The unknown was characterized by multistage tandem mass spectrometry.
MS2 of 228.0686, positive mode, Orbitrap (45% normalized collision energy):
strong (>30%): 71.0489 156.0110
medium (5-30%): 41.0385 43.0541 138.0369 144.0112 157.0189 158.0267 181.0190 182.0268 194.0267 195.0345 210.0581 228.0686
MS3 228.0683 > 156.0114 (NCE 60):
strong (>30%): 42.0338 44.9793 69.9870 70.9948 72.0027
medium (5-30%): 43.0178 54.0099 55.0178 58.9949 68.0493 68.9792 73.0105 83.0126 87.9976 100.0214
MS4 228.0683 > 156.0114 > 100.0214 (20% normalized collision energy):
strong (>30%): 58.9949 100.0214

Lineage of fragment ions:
C10H14NO3S+ -(C4H8O)-> C6H6NO2S+ -(C2O2)-> C4H6NS+
{"adduct": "[M+H]+", "formula": "C10H13NO3S", "smiles": "Cc1nc(C2CCCOC2)sc1C(=O)O"}
